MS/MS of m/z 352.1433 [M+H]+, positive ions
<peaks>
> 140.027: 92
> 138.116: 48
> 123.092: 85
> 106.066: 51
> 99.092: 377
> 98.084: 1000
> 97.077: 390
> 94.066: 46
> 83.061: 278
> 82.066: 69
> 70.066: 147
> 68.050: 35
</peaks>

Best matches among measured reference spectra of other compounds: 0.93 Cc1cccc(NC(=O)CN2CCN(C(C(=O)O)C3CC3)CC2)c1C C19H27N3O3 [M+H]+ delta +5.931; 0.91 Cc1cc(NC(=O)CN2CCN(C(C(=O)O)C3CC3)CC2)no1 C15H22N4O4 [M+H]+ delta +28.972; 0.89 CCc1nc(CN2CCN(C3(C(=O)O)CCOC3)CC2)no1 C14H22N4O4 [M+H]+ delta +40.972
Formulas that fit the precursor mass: C10H21F4N5O2S (+2.3 ppm), C17H22ClN3O3 (+3.0 ppm), C11H24ClF2N3O5 (-3.5 ppm), C10H16F3N9O2 (-5.4 ppm), C13H20F3N5OS (+5.6 ppm); 65 CHNOPSFCl formulas within 10 ppm
Identify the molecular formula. C17H22ClN3O3
Formula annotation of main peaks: 99.092 C5H11N2+, 98.084 C5H10N2+, 97.077 C5H9N2+, 83.061 C4H7N2+, 70.066 C4H8N+
Propose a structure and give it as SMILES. O=C(CN1CCN(C(C(=O)O)C2CC2)CC1)Nc1ccccc1Cl
Instrument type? Bruker timsTOF Pro 2
Collision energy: 60 eV
CCS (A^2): 184.2
